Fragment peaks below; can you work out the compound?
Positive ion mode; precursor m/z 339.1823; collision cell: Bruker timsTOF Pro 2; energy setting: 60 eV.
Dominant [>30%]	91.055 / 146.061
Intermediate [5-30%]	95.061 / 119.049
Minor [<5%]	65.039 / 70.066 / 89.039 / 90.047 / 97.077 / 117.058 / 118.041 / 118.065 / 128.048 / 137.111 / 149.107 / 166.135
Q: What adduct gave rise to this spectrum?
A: [M+H]+
Q: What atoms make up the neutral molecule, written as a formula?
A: C19H22N4O2
Q: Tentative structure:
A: [nH]1nc(C2CCCN(C(=O)CN3Cc4ccccc4C3=O)C2)cc1C
